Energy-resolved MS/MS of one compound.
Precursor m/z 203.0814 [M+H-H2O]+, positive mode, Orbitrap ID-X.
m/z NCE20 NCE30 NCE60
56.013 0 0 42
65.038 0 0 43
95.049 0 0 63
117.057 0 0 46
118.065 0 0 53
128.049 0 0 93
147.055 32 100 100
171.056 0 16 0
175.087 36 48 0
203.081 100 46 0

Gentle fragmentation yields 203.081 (C11H11N2O2+) as the main ion, while stronger fragmentation makes 147.055 (C8H7N2O+) the main ion.
FRAGMENTS: 175.087 C10H11N2O+; 171.056 C10H7N2O+; 147.055 C8H7N2O+; 128.049 C9H6N+; 118.065 C8H8N+; 117.057 C8H7N+; 95.049 C6H7O+; 56.013 C2H2NO+
FORMULA: C11H12N2O3
SMILES: O=C(O)c1cccc(N2CCCNC2=O)c1
